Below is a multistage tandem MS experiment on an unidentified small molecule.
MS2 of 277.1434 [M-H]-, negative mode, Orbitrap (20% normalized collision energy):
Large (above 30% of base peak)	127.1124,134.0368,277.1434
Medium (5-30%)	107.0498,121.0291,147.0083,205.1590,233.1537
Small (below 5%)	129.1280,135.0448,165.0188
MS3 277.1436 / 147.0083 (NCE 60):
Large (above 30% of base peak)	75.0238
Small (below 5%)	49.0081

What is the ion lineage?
C16H21O4-, minus C8H18O gives C8H3O3-
{"formula": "C16H22O4", "class": "Benzoic acids and derivatives", "smiles": "CCCCC(CC)COC(=O)c1ccccc1C(=O)O", "name": "2-[(2~{S})-2-ethylhexoxy]carbonylbenzoic acid"}
